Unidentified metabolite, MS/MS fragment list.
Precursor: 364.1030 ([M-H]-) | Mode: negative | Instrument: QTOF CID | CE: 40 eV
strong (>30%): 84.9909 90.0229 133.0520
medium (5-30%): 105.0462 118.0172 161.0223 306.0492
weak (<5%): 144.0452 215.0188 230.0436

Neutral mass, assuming [M-H]-: 364.1030 + 1.0073 = 365.1103 Da.
Elemental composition C16H14F3N5O2 (+0.9 ppm, RDBE 11), picked from 100 formulas within 10 ppm.
Which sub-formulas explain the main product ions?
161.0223 C7H4F3O-, loss of C9H9N5O
133.0520 C6H5N4-, loss of C10H8F3NO2
84.9909 CF3O-, loss of C15H13N5O
Solution: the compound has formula C16H14F3N5O2 and SMILES CC(NC(=O)c1cnc2c(c1)nnn2C)c1ccc(OC(F)(F)F)cc1.
